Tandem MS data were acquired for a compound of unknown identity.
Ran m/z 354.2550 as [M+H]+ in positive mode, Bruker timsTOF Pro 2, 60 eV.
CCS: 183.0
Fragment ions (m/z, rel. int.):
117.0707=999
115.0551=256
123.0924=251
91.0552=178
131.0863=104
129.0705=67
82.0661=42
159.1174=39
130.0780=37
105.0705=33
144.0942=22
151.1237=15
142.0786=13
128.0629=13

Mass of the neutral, [M+H]+ basis: 354.2550 - 1.0073 = 353.2477 Da
Only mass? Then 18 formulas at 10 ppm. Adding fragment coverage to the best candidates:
C19H32FN3O2 -0.4 ppm, 82%
C22H31N3O +2.9 ppm, 98%
C19H35N3OS -6.7 ppm, 81%
C15H28FN9 +7.2 ppm, 98%
Coverage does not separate C22H31N3O from C15H28FN9; the formula is C22H31N3O (+2.9 ppm, RDBE 9).
Observed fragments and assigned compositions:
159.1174 C12H15+, loss of C10H17N3O
131.0863 C10H11+, loss of C12H21N3O
130.0780 C10H10+, loss of C12H22N3O
129.0705 C10H9+, loss of C12H23N3O
123.0924 C7H11N2+, loss of C15H21NO
117.0707 C9H9+, loss of C13H23N3O
115.0551 C9H7+, loss of C13H25N3O
91.0552 C7H7+, loss of C15H25N3O; benzyl/tropylium
82.0661 C5H8N+, loss of C17H24N2O
Fragment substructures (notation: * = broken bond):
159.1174 *C1c2ccccc2CCC1(C)C
123.0924 *Cc1c(C)nn(C)c1C
91.0552 *Cc1ccccc1*
Identified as Cc1nn(C)c(C)c1CC(C)C(=O)NC1c2ccccc2CCC1(C)C (molecular formula C22H31N3O).
